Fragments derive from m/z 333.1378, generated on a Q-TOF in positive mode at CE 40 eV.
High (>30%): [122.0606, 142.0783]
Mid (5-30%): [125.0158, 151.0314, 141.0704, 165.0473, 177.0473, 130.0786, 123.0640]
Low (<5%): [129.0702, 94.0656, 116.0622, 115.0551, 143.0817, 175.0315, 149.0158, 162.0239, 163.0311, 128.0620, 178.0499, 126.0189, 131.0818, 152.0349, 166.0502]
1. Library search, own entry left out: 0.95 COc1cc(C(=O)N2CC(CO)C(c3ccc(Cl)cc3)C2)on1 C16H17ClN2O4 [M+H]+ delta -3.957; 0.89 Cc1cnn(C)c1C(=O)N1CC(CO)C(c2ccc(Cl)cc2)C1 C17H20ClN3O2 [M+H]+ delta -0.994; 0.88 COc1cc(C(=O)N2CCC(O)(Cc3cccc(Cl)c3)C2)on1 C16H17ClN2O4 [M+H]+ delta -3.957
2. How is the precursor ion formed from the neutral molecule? [M+H]+
3. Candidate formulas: C12H23ClF2N2O4 (-2.8 ppm), C10H26Cl2N6S (-3.5 ppm), C18H21ClN2O2 (+4.1 ppm), C12H16N10S (+7.6 ppm); 62 CHNOPSFCl formulas within 10 ppm
4. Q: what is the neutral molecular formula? C18H21ClN2O2
5. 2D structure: Cc1ccc(C(=O)N2CC(CO)C(c3ccc(Cl)cc3)C2)n1C
6. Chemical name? [(3S,4R)-4-(4-chlorophenyl)-1-(1,5-dimethyl-1H-pyrrole-2-carbonyl)pyrrolidin-3-yl]methanol
